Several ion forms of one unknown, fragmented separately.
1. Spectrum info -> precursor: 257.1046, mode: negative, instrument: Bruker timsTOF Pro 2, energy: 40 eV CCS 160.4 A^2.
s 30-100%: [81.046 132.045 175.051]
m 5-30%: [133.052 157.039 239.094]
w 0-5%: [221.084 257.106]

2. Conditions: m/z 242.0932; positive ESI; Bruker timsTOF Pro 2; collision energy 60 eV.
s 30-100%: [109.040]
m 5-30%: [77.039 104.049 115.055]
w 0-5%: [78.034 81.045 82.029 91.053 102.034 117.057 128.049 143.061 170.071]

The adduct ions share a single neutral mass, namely 258.1119 from 257.1046 as [M-H]-; 258.1125 from 242.0932 as [M+H-NH3]+.
formula	C13H14N4O2
fragments	from the [M+H-NH3]+ precursor, 109.040 C5H5N2O+, 104.049 C7H6N+, 77.039 C6H5+
smiles	c1cc(C)c(NC(=O)c2ccnn2C)cc1C(N)=O
name	N-(5-carbamoyl-2-methylphenyl)-1-methyl-1H-pyrazole-5-carboxamide
